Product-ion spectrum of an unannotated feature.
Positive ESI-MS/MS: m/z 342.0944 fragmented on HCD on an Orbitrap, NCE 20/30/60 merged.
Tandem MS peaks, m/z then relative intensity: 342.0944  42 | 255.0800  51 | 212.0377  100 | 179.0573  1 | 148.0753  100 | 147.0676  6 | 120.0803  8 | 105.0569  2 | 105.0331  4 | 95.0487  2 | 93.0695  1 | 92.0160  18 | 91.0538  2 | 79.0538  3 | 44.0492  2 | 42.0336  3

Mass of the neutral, [M+H]+ basis: 342.0944 - 1.0073 = 341.0871 Da
The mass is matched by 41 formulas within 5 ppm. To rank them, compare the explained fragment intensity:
C12H13F2N7OS +0.3 ppm, 100%
C14H19N3O3S2 +1.0 ppm, 100%
C12H21FNO5PS +2.7 ppm, 100%
C11H17F2N3O5S +4.2 ppm, 100%
Fragment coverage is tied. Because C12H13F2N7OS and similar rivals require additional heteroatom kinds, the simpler C14H19N3O3S2 is chosen (+1.0 ppm; RDBE 7).
Peak-by-peak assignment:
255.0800 C11H15N2O3S+, loss of C3H5NS
212.0377 C9H10NO3S+, loss of C5H10N2S
148.0753 C9H10NO+, loss of C5H10N2O2S2
147.0676 C9H9NO+, loss of C5H11N2O2S2
120.0803 C8H10N+, loss of C6H10N2O3S2
105.0331 C7H5O+, loss of C7H15N3O2S2; benzoyl
92.0160 C2H6NOS+, loss of C12H14N2O2S
Q: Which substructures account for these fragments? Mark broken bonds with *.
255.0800 *CCN(*)C(=O)c1ccc(S(=O)(=O)N(C)C)cc1
212.0377 *C(=O)c1ccc(S(=O)(=O)N(C)C)cc1
105.0331 *C(=O)c1ccc(*)cc1
Compound: CCSC1=NCCN1C(=O)c1ccc(S(=O)(=O)N(C)C)cc1; Formula: C14H19N3O3S2
Some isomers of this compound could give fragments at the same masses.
